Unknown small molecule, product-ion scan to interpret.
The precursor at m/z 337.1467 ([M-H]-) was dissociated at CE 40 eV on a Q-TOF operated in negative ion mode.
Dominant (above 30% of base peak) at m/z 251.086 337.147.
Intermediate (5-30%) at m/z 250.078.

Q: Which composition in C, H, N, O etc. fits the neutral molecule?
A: C19H19FN4O
Q: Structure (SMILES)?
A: Fc1cccc2c(Nc3cccc(CN4CCOCC4)c3)ncnc12
